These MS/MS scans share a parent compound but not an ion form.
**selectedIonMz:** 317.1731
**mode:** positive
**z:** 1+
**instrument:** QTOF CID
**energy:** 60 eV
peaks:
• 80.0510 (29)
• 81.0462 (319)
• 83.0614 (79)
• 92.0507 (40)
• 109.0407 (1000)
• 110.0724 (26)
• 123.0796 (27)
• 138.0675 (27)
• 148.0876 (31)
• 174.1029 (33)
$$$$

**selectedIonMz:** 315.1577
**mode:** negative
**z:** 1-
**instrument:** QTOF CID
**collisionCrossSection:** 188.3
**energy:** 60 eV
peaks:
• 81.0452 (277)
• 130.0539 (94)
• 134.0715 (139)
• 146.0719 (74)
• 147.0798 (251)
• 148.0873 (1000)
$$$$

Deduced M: 316.1658 from 317.1731 as [M+H]+; 316.1650 from 315.1577 as [M-H]-.
1. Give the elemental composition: C15H20N6O2
2. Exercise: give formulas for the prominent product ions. from the [M-H]- precursor, 148.0873 C8H10N3-; 146.0719 C8H8N3-; 134.0715 C7H8N3-; 130.0539 C8H6N2-; 81.0452 C4H5N2-
3. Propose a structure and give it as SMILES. Cn1cncc1C(=O)NCC1CCC(c2nc(C3CC3)n[nH]2)O1
4. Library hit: N-{[(2R,5S)-5-(3-cyclopropyl-1H-1,2,4-triazol-5-yl)oxolan-2-yl]methyl}-1-methyl-1H-imidazole-5-carboxamide
